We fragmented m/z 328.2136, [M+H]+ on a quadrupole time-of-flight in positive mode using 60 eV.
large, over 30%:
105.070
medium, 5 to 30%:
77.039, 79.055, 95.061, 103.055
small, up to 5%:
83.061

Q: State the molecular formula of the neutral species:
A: C18H25N5O
Q: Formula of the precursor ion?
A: C18H26N5O+
Q: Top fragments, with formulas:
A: 105.070 C8H9+; 103.055 C8H7+; 95.061 C5H7N2+; 79.055 C6H7+; 77.039 C6H5+
Q: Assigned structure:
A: Cc1ccccc1CN1CCN(C(=O)NCc2c[nH]nc2C)CC1
